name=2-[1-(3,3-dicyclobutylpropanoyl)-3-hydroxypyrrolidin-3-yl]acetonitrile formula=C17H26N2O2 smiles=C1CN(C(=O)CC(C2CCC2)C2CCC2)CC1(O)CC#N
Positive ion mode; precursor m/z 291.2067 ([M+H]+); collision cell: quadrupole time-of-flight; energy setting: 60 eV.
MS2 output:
mz <- c(65.038, 67.055, 68.050, 69.057, 77.039, 79.054, 81.070, 82.029)
height <- c(182, 479, 281, 227, 266, 898, 999, 85)
assignment <- c("C5H5+", "C5H7+", "C4H6N+", "C4H7N+", "C6H5+", "C6H7+", "C6H9+", "C4H4NO+")
CCS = 172.8
